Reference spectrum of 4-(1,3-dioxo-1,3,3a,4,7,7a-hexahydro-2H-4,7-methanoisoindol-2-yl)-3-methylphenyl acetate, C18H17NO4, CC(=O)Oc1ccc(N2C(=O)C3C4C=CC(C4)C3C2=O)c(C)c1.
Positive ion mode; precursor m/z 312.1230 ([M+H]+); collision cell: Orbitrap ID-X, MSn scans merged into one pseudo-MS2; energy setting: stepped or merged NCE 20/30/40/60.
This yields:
(77.0384, 0.313);(95.0490, 0.214);(107.0490, 0.170);(158.0599, 0.302);(176.0706, 0.160);(186.0549, 0.243);(204.0655, 1.000);(246.0762, 0.272)
